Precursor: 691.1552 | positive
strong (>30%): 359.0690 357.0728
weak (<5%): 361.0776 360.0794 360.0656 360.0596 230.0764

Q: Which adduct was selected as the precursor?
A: [2M+Na]+
Q: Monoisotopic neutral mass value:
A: 334.0833
Q: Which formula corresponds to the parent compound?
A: C15H15ClN4O3
Q: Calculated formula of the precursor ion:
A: C30H30Cl2N8NaO6+
Q: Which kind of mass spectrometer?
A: Bruker timsTOF Pro 2
Q: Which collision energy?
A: 40 eV
Q: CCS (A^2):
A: 245.6
